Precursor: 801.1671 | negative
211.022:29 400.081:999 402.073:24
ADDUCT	[2M-H]-
FORMULA	C19H19N3O3S2
SMILES	Cc1nc(Cc2ccccc2)sc1C(=O)Nc1cccc(NS(C)(=O)=O)c1
INSTRUMENT	Bruker timsTOF Pro 2
COLLISION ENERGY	40 eV
CCS	267.8
